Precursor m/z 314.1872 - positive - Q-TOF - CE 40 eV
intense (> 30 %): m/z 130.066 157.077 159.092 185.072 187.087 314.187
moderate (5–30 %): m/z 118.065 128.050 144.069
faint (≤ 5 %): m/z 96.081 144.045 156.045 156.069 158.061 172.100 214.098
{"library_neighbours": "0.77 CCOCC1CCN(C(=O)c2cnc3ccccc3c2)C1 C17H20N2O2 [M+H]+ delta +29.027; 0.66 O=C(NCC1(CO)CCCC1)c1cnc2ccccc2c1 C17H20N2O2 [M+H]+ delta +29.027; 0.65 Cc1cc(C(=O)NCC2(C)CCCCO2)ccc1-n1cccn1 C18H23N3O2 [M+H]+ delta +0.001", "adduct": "[M+H]+", "formula": "C18H23N3O2", "precursor_ion": "C18H24N3O2+", "groups": "amide; methoxy; benzene ring; pyridine; piperidine", "smiles": "CNc1cc(C(=O)N2CCCC(COC)C2)c2ccccc2n1"}
